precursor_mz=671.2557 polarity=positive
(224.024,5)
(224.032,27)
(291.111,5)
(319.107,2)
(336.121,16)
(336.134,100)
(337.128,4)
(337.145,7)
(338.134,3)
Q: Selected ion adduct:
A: [2M+H]+
Q: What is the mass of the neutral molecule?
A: 335.1245
Q: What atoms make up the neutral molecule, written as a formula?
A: C17H16F3N3O
Q: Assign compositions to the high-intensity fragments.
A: 224.032 C11H5F3NO+
Q: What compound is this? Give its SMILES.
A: O=C(c1cnc2ccccc2c1C(F)(F)F)N1CCC2CNCC21
Q: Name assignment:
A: 3-[(3aS,6aS)-octahydropyrrolo[2,3-c]pyrrole-1-carbonyl]-4-(trifluoromethyl)quinoline
Q: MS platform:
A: Bruker timsTOF Pro 2
Q: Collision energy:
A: 20/40/60 eV combined
